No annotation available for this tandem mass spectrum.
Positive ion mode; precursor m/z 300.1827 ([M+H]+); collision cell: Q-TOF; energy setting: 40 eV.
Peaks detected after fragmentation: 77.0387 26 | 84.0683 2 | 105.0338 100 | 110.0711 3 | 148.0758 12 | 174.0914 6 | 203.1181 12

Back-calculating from [M+H]+, 300.1827 - 1.0073 yields a neutral mass of 299.1754 Da.
15 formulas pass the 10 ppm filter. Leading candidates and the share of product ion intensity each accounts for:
C13H22FN5O2 -1.1 ppm, 89%
C8H23ClFN9 +1.8 ppm, 71%
C16H21N5O +2.7 ppm, 100%
C14H26N3O2P -2.8 ppm, 89%
C13H25N5OS -8.5 ppm, 89%
Fragments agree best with C16H21N5O, which has 9 rings plus double bonds and a +2.7 ppm error.
How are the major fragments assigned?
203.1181 C12H15N2O+, loss of C4H7N3
174.0914 C11H12NO+, loss of C5H10N4
148.0758 C9H10NO+, loss of C7H12N4
105.0338 C7H5O+, loss of C9H17N5; benzoyl
77.0387 C6H5+, loss of C10H17N5O; phenyl
Each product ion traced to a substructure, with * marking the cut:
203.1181 *CN1CCN(C(=O)c2ccccc2)CC1
174.0914 *CCN(CC*)C(=O)c1ccccc1
105.0338 *C(=O)c1ccccc1
77.0387 *c1ccccc1
Formula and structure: C16H21N5O; CCc1nc(CN2CCN(C(=O)c3ccccc3)CC2)n[nH]1
